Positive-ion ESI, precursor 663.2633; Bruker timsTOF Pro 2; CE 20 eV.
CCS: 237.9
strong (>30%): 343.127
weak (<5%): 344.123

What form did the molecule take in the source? [2M+Na]+. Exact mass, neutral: 320.1372. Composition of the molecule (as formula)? C16H20N2O5.
